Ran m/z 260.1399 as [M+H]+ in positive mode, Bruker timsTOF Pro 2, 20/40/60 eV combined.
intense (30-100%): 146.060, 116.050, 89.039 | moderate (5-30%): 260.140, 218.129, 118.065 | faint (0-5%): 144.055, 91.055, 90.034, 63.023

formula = C14H17N3O2
groups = lactam; methoxy; tertiary amine; nitrile; benzene ring
smiles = COc1ccc(C#N)cc1CN1CCNC(=O)CC1
